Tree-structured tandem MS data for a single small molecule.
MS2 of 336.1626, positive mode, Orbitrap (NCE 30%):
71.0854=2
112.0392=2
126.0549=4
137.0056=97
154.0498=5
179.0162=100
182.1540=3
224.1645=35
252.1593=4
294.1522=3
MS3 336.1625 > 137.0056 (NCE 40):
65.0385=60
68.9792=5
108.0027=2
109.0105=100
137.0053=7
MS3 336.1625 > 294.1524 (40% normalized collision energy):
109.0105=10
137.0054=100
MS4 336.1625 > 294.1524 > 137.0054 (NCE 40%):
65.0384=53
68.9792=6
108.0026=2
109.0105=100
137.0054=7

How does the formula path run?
C18H26NO3S+ -(C11H21NO2)-> C7H5OS+
C18H26NO3S+ -(C2H2O)-> C16H24NO2S+ -(C9H19NO)-> C7H5OS+
Adduct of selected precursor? [M+H]+
What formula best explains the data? C18H25NO3S
Translate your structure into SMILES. CCCCC(CC)CN1C(=O)C(O)=C(C(C)=O)C1c1cccs1
